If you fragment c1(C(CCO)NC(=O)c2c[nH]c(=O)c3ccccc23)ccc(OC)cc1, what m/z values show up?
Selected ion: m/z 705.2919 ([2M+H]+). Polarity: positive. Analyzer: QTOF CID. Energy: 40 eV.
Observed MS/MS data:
121.065(0.12),
135.080(0.10),
165.091(1.00),
353.150(0.06)
Collision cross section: 253.9
